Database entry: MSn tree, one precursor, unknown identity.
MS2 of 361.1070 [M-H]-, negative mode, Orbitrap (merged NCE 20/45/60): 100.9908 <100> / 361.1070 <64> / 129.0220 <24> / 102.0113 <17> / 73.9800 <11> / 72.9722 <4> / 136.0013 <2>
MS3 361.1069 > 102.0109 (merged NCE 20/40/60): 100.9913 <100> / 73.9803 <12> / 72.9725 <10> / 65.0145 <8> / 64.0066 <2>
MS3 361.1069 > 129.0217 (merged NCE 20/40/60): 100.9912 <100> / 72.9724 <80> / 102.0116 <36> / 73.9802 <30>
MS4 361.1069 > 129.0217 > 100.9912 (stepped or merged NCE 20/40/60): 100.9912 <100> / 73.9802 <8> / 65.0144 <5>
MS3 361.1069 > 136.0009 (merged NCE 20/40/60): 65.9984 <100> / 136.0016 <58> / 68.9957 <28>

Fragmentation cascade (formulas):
C17H18ClN4O3- -(C12H12N2O3)-> C5H6ClN2- -(C2H4)-> C3H2ClN2-
- Which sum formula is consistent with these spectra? C17H19ClN4O3
- Best-matching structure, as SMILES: c1(Cl)cnn(CC)c1C(=O)Nc1ccc(C(=O)N2CCOCC2)cc1
